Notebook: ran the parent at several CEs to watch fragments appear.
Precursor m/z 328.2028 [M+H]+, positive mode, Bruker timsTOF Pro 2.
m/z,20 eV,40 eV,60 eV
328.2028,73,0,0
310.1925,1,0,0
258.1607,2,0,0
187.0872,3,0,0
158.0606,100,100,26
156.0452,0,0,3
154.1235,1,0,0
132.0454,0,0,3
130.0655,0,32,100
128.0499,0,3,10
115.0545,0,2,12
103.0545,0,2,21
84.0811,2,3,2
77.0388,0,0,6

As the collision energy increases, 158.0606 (C10H8NO+) gives way to 130.0655 (C9H8N+) as the dominant ion.
{"fragments": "158.0606 C10H8NO+; 130.0655 C9H8N+; 128.0499 C9H6N+", "formula": "C19H25N3O2", "smiles": "CC(C)C(=O)N1CCC(NCc2cc3ccccc3nc2O)CC1"}
